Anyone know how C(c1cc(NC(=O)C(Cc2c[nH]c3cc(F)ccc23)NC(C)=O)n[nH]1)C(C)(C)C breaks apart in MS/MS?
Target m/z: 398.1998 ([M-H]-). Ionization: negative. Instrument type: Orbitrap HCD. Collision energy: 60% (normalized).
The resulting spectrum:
- abundant (over 30%): 152.1186 [C8H14N3-], 209.1399 [C10H17N4O-]
- less abundant (5 to 30%): 98.0242 [C4H4NO2-]
- low abundance (up to 5%): 41.9981 [CNO-], 178.0979 [C9H12N3O-]
